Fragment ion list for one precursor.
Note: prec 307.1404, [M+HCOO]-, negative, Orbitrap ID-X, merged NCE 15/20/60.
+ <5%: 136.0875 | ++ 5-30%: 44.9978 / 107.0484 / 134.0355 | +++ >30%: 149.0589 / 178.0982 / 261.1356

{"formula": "C13H18N4O2", "smiles": "C(C)(=O)N(CC)c1ccc(NC(=O)NC2CC2)cn1"}
